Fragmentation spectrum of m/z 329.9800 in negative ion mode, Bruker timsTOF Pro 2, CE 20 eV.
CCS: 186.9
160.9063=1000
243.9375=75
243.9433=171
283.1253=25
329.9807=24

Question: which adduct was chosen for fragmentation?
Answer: [M-H]-
Question: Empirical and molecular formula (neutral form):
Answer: C12H14BrNO3S
Question: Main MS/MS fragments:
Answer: 243.9433 C8H7BrNOS-, 160.9063 C4H2BrS-
Question: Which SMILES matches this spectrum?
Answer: OC(=O)C(C)CN(C(=O)c1sccc1Br)C1CC1
